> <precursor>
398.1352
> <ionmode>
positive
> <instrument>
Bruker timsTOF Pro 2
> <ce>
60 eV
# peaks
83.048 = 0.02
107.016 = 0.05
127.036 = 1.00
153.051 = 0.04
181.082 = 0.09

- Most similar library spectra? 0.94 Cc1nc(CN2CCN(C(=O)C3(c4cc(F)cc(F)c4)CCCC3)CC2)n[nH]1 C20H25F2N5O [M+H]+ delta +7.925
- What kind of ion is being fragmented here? [M+H]+
- Uncharged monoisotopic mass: 397.1272
- Top-ranked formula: C18H21F2N3O3S
- Proper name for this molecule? 1-(3,5-difluorophenyl)-N-[1-(2-methanesulfonylethyl)-1H-pyrazol-3-yl]cyclopentane-1-carboxamide
- Annotated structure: CS(=O)(=O)CCn1ccc(NC(=O)C2(c3cc(F)cc(F)c3)CCCC2)n1
